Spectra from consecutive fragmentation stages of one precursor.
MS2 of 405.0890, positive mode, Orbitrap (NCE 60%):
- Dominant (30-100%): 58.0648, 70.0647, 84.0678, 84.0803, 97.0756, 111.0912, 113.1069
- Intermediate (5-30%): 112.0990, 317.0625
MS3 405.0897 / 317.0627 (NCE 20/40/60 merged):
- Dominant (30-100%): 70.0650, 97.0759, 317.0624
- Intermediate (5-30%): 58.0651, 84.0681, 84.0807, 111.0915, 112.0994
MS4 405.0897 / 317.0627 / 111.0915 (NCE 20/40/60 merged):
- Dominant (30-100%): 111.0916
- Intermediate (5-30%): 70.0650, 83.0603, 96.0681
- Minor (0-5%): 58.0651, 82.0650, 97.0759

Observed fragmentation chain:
C14H21N4O6S2+, minus C2H4N2O2 gives C12H17N2O4S2+, minus C6H6O4S2 gives C6H11N2+
- How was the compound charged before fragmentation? [M+H]+
- What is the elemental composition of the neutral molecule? C14H20N4O6S2
- Propose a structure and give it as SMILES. COC(=O)c1csc(S(=O)(=O)N2CCN(C(C)C(=O)NC(N)=O)CC2)c1
